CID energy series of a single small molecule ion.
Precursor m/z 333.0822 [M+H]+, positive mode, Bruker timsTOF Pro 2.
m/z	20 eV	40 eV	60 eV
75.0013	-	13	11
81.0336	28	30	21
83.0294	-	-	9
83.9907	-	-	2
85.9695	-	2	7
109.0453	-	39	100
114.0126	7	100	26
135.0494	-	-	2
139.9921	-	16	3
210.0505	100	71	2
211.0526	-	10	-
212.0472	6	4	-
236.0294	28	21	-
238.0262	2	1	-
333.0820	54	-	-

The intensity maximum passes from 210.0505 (C9H9FN3S+) at low energy to 109.0453 (C7H6F+) at high energy.
- Molecular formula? C15H13FN4O2S
- Identify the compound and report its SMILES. O=C(NCc1ccco1)Nc1nnc(Cc2ccc(F)cc2)s1
